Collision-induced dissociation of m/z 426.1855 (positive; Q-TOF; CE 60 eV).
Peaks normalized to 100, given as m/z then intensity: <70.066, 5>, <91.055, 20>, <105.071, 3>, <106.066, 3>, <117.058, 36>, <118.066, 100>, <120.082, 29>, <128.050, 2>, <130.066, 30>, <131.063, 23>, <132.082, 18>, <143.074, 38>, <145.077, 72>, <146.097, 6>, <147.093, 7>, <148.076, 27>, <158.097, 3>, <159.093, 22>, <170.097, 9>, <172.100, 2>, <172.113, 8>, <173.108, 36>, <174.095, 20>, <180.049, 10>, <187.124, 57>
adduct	[M+H]+
neutral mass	425.1773
precursor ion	C23H28N3O3S+
fragments	187.124 C12H15N2+, 145.077 C9H9N2+, 118.066 C8H8N+
diagnostic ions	91.055 = benzyl/tropylium
formula	C23H27N3O3S
rdbe	12
groups	amide; tertiary amine; aniline nitrogen; sulfonamide; benzene ring; pyrrolidine
smiles	CC(=O)N1c2ccc(S(=O)(=O)N3CC4CCCN4Cc4ccccc43)cc2CC1C
